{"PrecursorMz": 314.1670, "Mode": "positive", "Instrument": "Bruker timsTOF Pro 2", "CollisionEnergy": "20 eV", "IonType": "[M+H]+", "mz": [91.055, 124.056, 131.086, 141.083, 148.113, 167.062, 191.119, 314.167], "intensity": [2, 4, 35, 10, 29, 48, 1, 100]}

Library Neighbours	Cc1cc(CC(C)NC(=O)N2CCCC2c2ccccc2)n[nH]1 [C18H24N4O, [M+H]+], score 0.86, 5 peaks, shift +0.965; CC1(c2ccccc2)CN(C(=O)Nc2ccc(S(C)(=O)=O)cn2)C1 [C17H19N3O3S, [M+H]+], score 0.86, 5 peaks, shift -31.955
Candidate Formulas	C12H28ClN3O2S (+2.1 ppm), C18H20FN3O (+2.2 ppm), C16H25FNO2P (-3.1 ppm), C8H21F2N9S (-3.7 ppm), C12H25ClFN3O3 (+9.2 ppm); 27 CHNOPSFCl formulas within 10 ppm
Formula	C18H20FN3O
Rdbe	10
Smiles	c1c(F)cncc1C(C)NC(=O)NCC1CC1c1ccccc1
